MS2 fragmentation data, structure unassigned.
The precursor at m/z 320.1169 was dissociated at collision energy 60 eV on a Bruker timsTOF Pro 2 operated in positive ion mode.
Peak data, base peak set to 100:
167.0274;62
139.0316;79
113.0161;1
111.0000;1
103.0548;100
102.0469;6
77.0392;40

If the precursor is [M+H]+, then M = 320.1169 - 1.0073 = 319.1096 Da.
55 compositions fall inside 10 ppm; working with C16H18ClN3O2 (+2.7 ppm; RDBE 9).
Product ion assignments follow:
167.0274 C9H8ClO+, loss of C7H11N3O
139.0316 C8H8Cl+, loss of C8H11N3O2
103.0548 C8H7+, loss of C8H12ClN3O2
102.0469 C8H6+, loss of C8H13ClN3O2
77.0392 C6H5+, loss of C10H14ClN3O2; phenyl
Each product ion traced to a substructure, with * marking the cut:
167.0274 *C(=O)c1cc(C)c(C)cc1Cl
139.0316 *c1cc(C)c(C)cc1Cl
103.0548 *c1cc(C)c(C)cc1*
102.0469 *c1cc(C)c(C)cc1*
The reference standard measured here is 5-[1-(2-chloro-4,5-dimethylbenzoyl)pyrrolidin-3-yl]-3-methyl-1,2,4-oxadiazole, C16H18ClN3O2, Cc1noc(C2CCN(C(=O)c3cc(C)c(C)cc3Cl)C2)n1.
